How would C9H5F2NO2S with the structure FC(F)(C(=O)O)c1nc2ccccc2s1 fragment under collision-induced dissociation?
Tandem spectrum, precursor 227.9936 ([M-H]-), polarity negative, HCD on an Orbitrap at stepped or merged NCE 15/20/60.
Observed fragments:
LARGE	184.003; 134.006
MEDIUM	57.975
